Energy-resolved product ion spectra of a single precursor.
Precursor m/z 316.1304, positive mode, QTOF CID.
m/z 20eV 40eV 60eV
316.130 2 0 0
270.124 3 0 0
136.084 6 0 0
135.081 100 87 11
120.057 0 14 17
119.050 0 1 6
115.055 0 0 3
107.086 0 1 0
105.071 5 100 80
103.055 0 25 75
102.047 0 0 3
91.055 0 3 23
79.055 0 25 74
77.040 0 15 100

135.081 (C9H11O+) is most intense at low collision energy but is overtaken by 77.040 (C6H5+) at high collision energy.
ADDUCT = [M+H]+
FRAGMENTS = 135.081 C9H11O+; 120.057 C6H6N3+; 105.071 C8H9+; 103.055 C8H7+; 91.055 C7H7+; 79.055 C6H7+; 77.040 C6H5+
FORMULA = C16H17N3O4
SMILES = COc1ccccc1CCN(C)C(=O)c1cnc(C(=O)O)cn1
